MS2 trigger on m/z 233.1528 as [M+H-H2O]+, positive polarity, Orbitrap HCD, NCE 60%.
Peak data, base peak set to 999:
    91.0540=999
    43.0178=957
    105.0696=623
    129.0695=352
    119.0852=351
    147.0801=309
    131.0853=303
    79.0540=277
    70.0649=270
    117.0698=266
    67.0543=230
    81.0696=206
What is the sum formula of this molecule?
C15H22O3
Structural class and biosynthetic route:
Terpenoids / Sesquiterpenoids
Which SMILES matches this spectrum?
CC1=CC(=O)C(=C(C)C)CC2C(C)(O)CCC12O
Which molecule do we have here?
Aerugidiol
